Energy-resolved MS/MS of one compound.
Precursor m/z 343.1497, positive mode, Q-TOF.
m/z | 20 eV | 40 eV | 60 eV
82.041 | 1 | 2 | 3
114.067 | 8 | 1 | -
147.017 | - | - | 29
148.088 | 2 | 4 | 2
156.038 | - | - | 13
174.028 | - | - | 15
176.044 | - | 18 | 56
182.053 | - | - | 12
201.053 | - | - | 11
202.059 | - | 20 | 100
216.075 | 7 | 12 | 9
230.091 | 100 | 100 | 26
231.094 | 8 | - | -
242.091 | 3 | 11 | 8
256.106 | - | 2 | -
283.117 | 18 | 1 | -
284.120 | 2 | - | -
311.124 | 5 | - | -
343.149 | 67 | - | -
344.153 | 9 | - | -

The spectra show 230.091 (C10H11F3N3+) as the strongest signal at low energy, with 202.059 (C8H7F3N3+) taking its place at high energy.
Q: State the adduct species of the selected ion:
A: [M+H]+
Q: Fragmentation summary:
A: 230.091 C10H11F3N3+, 216.075 C9H9F3N3+, 202.059 C8H7F3N3+, 176.044 C6H5F3N3+, 174.028 C6H3F3N3+, 147.017 C5H2F3N2+
Q: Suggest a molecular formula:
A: C14H17F3N6O
Q: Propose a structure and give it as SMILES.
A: C1(c2nc(COC)n[nH]2)CCCCN1c1nccc(C(F)(F)F)n1
Q: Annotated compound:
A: 2-{2-[3-(methoxymethyl)-1H-1,2,4-triazol-5-yl]piperidin-1-yl}-4-(trifluoromethyl)pyrimidine
